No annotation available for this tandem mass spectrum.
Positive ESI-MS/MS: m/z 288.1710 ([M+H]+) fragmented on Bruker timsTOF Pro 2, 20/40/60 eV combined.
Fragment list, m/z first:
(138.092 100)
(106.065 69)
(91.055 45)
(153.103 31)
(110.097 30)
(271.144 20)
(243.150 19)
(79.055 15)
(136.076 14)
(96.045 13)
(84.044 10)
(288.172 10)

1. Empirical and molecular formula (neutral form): C16H21N3O2
2. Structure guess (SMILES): CC1CC1N1CC(NC(=O)C(N)c2ccccc2)CC1=O
3. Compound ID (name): 2-amino-N-[1-(2-methylcyclopropyl)-5-oxopyrrolidin-3-yl]-2-phenylacetamide
